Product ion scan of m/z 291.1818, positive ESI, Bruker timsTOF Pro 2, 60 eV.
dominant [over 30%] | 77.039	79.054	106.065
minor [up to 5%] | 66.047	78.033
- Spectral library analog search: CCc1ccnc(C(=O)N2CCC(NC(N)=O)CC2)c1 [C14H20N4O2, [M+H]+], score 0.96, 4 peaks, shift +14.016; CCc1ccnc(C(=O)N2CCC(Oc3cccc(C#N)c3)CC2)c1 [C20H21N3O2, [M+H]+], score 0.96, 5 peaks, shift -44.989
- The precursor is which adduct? [M+H]+
- Deduce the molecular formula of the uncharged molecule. C15H22N4O2
- Library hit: 1-[1-(3,5-dimethylpyridine-2-carbonyl)piperidin-4-yl]-3-methylurea
- Give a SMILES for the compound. N1(C(=O)c2ncc(C)cc2C)CCC(NC(=O)NC)CC1
